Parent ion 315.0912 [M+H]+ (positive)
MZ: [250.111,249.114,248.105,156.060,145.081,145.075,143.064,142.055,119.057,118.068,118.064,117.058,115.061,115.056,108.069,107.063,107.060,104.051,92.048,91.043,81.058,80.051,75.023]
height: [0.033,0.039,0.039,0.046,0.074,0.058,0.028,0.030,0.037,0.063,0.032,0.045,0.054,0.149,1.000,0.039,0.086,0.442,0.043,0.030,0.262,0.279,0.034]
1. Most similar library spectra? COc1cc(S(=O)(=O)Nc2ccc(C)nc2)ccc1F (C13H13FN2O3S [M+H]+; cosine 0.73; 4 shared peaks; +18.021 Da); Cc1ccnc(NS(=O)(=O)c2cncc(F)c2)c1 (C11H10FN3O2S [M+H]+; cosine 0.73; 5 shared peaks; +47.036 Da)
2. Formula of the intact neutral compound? C15H14N4O2S
3. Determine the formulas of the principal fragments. 145.075 C9H9N2+; 108.069 C6H8N2+; 107.060 C6H7N2+; 92.048 C6H6N+; 80.051 C5H6N+; 75.023 C6H3+
4. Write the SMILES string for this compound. Cc1cccc(NS(=O)(=O)c2cnn(-c3ccccc3)c2)n1
5. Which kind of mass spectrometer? Bruker timsTOF Pro 2
6. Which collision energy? 40 eV
7. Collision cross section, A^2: 174.5
